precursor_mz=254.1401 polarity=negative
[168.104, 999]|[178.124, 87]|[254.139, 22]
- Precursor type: [M-H]-
- Computed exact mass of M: 255.1471
- Formula: C13H21NO4
- Functional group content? carboxylic acid; amide; methoxy; pyrrolidine
- Tentative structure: CC(OC)C(=O)N1C(C(=O)O)CC2CCCCC21
- Known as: 1-(2-methoxypropanoyl)-octahydro-1H-indole-2-carboxylic acid
- Instrument: Bruker timsTOF Pro 2
- Energy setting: 40 eV
- Collision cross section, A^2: 161.1
